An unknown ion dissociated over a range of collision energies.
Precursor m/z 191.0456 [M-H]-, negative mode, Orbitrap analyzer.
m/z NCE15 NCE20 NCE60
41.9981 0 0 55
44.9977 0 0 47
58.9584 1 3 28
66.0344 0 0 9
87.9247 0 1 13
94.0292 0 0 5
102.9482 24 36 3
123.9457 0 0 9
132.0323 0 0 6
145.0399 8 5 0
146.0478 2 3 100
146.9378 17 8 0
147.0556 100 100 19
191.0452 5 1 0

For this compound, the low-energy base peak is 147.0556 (C8H7N2O-) and the high-energy base peak is 146.0478 (C8H6N2O-).
Fragments: 147.0556 C8H7N2O-, 146.0478 C8H6N2O-, 44.9977 CHO2-, 41.9981 CNO-
Formula: C9H8N2O3
Smiles: O=C(O)Cc1ccc2[nH]c(=O)[nH]c2c1
